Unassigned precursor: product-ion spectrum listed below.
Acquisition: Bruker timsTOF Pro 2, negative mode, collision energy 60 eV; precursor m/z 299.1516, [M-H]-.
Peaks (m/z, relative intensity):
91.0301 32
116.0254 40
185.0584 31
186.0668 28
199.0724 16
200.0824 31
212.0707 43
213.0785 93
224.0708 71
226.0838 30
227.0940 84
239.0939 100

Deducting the [M-H]- adduct from the precursor gives 299.1516 + 1.0073 = 300.1589 Da.
Mass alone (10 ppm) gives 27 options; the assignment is C16H20N4O2, error +0.8 ppm, RDBE 9.
Main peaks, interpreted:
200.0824 C11H10N3O-, loss of C5H9NO
199.0724 C11H9N3O-, loss of C5H10NO
186.0668 C10H8N3O-, loss of C6H11NO
91.0301 C5H3N2-, loss of C11H16N2O2
Cleavage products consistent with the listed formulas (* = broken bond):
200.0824 *c1ccc(-c2nc(CC)cc(=O)[nH]2)cn1
199.0724 *c1ccc(-c2nc(CC)cc(=O)[nH]2)cn1
186.0668 *Cc1cc(=O)[nH]c(-c2ccc(*)nc2)n1
The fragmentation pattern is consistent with CCc1cc(=O)[nH]c(-c2ccc(N3CCOCC3C)nc2)n1, formula C16H20N4O2.
